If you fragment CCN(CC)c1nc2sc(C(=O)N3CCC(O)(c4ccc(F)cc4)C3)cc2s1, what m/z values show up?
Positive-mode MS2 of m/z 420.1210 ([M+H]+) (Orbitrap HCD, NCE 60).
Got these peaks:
m/z;Int.;Annotation
56.0493;12;C3H6N+
88.0213;10;
112.9513;7;
116.0527;35;
133.0448;7;C9H6F+
135.0604;13;C9H8F+
154.9732;14;C5H3N2S2+
162.0716;42;C10H9FN+
183.0049;22;C7H7N2S2+
211.0001;29;
211.0365;100;
239.0317;75;
